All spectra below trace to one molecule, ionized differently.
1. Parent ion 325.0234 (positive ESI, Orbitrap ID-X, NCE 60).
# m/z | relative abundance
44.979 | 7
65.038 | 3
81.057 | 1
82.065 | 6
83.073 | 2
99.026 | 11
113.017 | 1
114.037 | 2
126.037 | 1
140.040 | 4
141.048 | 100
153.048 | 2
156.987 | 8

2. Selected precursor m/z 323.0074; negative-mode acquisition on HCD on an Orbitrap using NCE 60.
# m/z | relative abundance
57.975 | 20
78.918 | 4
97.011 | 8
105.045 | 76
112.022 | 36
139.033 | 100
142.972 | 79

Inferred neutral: 324.0161 from 325.0234 as [M+H]+, 324.0147 from 323.0074 as [M-H]-
{"formula": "C14H13ClN2OS2", "fragments": "from the [M-H]- precursor, 142.972 C6H4ClS-; 112.022 C5H6NS-; 57.975 CNS-", "smiles": "O=C(CSc1ccc(Cl)cc1)Nc1nc2c(s1)CCC2"}
